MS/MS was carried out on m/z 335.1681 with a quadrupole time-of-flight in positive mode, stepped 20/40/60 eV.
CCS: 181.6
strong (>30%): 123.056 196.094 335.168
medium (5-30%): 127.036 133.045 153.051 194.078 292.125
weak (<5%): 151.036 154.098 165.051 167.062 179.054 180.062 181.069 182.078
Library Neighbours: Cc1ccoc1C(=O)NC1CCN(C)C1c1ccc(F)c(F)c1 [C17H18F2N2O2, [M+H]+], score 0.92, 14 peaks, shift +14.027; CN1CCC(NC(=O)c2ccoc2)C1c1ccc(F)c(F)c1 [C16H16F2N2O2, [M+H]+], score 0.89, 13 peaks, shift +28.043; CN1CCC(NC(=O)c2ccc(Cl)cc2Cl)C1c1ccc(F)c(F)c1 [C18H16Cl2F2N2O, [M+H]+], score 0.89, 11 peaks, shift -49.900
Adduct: [M+H]+
Candidate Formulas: C17H20F2N4O (+0.9 ppm), C12H20F6N4 (+4.8 ppm), C16H24F2O5 (+4.9 ppm), C9H21F3N6O4 (+9.5 ppm); 41 CHNOPSFCl formulas within 10 ppm
Formula: C17H20F2N4O
Fragments: 196.094 C11H12F2N+; 153.051 C9H7F2+; 133.045 C9H6F+; 127.036 C7H5F2+; 123.056 C6H7N2O+
Smiles: Cc1cc(C(=O)NC2CCN(C)C2c2ccc(F)c(F)c2)nn1C
